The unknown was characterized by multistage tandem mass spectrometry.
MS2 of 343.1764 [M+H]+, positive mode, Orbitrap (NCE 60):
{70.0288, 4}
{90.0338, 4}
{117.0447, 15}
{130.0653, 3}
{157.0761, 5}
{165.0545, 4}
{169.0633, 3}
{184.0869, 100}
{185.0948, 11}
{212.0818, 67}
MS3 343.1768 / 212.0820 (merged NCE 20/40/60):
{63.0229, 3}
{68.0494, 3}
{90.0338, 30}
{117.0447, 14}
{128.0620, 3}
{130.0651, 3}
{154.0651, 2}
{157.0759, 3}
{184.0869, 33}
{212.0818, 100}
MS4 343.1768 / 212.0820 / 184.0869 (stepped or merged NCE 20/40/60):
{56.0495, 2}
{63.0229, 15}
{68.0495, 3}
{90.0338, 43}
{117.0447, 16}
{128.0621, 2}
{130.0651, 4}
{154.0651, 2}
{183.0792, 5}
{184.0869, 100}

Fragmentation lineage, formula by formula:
C18H23N4O3+, minus C6H13NO2 gives C12H10N3O+, minus CO gives C11H10N3+
formula	C18H22N4O3
smiles	O=C(c1ccc(-c2n[nH]c(C3CC3)n2)cc1)N1CCOCC1CCO
